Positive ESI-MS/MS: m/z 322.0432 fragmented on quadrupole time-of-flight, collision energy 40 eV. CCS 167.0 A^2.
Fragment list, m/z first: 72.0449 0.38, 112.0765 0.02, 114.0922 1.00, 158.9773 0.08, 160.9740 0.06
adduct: [M+H]+
formula: C13H17Cl2NO2S
smiles: CN(C)C(=O)CCCS(=O)Cc1cc(Cl)ccc1Cl
